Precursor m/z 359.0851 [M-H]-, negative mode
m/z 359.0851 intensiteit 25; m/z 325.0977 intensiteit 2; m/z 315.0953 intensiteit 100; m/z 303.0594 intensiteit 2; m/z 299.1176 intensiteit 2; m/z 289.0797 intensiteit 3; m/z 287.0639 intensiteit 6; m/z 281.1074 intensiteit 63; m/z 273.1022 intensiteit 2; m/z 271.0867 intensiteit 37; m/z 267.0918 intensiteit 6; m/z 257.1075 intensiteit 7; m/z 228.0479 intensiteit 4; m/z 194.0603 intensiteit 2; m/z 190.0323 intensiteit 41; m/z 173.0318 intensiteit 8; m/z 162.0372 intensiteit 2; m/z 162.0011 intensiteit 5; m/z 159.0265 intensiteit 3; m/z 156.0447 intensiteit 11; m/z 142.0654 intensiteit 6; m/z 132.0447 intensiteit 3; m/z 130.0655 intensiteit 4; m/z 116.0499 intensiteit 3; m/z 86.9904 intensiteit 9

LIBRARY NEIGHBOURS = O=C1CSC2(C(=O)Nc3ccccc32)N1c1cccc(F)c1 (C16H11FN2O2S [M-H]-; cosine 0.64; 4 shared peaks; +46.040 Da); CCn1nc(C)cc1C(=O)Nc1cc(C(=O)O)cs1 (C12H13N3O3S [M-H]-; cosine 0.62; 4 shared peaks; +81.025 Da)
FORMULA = C21H16N2O2S
FRAGMENTS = 315.0953 C20H15N2S-, 281.1074 C20H13N2-, 271.0867 C18H11N2O-, 190.0323 C10H8NOS-, 86.9904 C3H3OS-
GROUPS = lactam, thioether, benzene ring
NAME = 5'-methyl-3'-(2-naphthyl)-1,3-dihydrospiro(2H-indole-3,2'-[1,3]-thiazolidine)-2,4'-dione
SMILES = CC1SC2(C(=O)Nc3ccccc32)N(c2ccc3ccccc3c2)C1=O
INSTRUMENT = Orbitrap ID-X
COLLISION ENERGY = NCE 30
